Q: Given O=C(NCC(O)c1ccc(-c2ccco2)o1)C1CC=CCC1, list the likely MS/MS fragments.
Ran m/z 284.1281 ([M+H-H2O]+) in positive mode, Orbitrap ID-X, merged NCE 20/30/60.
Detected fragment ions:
53.0384 33
79.0540 216
80.0493 46
81.0334 23
81.0698 753
94.0287 39
95.0127 42
103.0541 63
109.0649 50
120.0807 20
130.0652 418
131.0492 29
148.0758 89
158.0602 188
176.0709 999
284.1286 95
